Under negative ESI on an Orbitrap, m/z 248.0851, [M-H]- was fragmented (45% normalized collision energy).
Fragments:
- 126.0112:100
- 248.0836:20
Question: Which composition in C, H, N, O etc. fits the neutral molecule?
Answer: C14H16ClNO
Question: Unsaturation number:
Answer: 7
Question: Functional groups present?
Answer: amide, benzene ring, aryl chloride
Question: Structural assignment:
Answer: O=C(Nc1cccc(Cl)c1)C1C2CCCCC21
